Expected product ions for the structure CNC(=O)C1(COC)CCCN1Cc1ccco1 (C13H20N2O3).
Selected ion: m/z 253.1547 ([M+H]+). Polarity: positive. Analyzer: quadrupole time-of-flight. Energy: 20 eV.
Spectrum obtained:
strong (>30%): 81.033; 194.119; 253.154
medium (5-30%): 80.051; 114.094; 171.112; 185.129; 196.132; 222.139
weak (<5%): 175.120; 207.151
